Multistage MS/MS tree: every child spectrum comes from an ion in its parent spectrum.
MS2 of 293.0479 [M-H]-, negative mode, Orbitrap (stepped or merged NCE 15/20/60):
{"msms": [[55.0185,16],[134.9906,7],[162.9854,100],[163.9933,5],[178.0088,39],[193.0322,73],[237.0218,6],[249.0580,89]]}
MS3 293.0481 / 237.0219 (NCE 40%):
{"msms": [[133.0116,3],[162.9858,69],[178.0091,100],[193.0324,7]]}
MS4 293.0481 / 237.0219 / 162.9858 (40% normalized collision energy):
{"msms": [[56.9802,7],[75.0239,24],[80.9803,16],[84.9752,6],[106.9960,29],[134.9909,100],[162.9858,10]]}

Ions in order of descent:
C14H13O5S-, minus C3H4O gives C11H9O4S-
So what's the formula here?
C14H14O5S
Suggested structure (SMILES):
C(=O)(CCC(=O)O)c1cc2cc(OC)c(OC)cc2s1
Name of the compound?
MSA-2
